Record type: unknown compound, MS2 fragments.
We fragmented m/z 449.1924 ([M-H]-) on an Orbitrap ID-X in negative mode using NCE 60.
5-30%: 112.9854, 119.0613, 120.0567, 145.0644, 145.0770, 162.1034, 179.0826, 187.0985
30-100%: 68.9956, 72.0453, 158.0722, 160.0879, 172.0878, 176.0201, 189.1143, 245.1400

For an [M-H]- ion, the uncharged species has mass 449.1924 + 1.0073 = 450.1997 Da.
My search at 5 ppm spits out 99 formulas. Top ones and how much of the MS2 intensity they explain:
C22H29F2N4O2P +0.1 ppm, 89%
C17H35N6O2PS2 -0.8 ppm, 89%
C16H31N6O7P +1.1 ppm, 86%
C21H25F3N6O2 +1.3 ppm, 100%
C18H26F4N6O3 -1.3 ppm, 100%
Explained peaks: C21H25F3N6O2 ties C18H26F4N6O3. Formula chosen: C21H25F3N6O2 (+1.3 ppm, RDBE 11).
So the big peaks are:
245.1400 C13H17N4O-, loss of C8H7F3N2O
189.1143 C10H13N4-, loss of C11H11F3N2O2
172.0878 C10H10N3-, loss of C11H14F3N3O2
160.0879 C9H10N3-, loss of C12H14F3N3O2
158.0722 C9H8N3-, loss of C12H16F3N3O2
72.0453 C3H6NO-, loss of C18H18F3N5O
68.9956 CF3-, loss of C20H24N6O2
Cleaved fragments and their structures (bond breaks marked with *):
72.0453 *N(*)C(=O)CC
68.9956 *C(F)(F)F
Which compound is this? Leniolisib, C21H25F3N6O2, SMILES C1c2c(ncnc2NC2CCN(C(=O)CC)C2)CCN1c1cnc(OC)c(C(F)(F)F)c1.
Class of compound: Organoheterocyclic compounds > Pyridopyrimidines
